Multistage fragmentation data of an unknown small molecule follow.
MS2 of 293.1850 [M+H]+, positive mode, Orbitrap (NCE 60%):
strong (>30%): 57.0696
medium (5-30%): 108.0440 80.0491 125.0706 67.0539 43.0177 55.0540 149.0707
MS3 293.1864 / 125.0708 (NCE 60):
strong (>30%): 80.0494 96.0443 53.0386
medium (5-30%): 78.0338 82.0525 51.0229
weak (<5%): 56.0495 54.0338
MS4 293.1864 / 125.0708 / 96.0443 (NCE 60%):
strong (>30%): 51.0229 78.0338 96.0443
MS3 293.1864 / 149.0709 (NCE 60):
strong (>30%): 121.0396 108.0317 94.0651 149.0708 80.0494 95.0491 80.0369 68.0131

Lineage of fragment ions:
C16H25N2O3+, minus C10H16O2 gives C6H9N2O+, minus CH3N gives C5H6NO+
C16H25N2O3+, minus C8H16O2 gives C8H9N2O+
FORMULA	C16H24N2O3
SMILES	CC(C)(C)C(=O)NCc1ccnc(OC2CCOCC2)c1
